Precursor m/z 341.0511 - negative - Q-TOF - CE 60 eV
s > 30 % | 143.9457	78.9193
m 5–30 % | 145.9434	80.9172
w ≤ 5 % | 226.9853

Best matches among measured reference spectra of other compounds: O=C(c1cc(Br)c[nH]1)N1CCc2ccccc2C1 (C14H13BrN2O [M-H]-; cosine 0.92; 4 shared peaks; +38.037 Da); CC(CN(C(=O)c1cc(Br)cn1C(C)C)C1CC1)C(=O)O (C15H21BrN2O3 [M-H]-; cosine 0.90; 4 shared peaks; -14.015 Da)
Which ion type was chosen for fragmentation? [M-H]-
What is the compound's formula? C14H19BrN2O3
Moieties: carboxylic acid, amide, aryl bromide
Annotated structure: CCn1cc(Br)cc1C(=O)N(CC(C)C(=O)O)C1CC1
